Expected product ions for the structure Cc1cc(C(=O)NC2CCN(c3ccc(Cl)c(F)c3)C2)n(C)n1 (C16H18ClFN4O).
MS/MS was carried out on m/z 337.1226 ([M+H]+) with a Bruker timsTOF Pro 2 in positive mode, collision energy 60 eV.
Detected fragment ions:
- (123.056, 100) = C6H7N2O+
- (156.002, 32) = C7H4ClFN+
- (97.077, 32) = C5H9N2+
- (128.991, 31) = C6H3ClF+
- (135.049, 14) = C8H6FN+
- (148.056, 11) = C9H7FN+
Collision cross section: 180.5
